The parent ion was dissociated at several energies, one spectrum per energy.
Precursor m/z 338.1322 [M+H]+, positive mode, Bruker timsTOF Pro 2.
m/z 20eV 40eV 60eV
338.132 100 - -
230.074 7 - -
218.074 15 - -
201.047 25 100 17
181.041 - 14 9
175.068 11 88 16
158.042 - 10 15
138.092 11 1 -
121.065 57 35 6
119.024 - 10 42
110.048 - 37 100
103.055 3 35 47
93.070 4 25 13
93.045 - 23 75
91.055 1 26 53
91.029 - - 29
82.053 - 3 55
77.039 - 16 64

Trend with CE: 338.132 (C16H18F2N3O3+) dominant early, 110.048 (C5H6N2O+) dominant late.
- Identify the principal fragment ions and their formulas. 218.074 C8H10F2N3O2+; 201.047 C8H7F2N2O2+; 181.041 C8H6FN2O2+; 175.068 C7H9F2N2O+; 158.042 C7H6F2NO+; 138.092 C8H12NO+; 121.065 C8H9O+; 119.024 C6H3N2O+
- What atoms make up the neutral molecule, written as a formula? C16H17F2N3O3
- Compound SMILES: O=C(Nc1cccc(OCC(F)F)n1)N1CCCC1c1ccco1
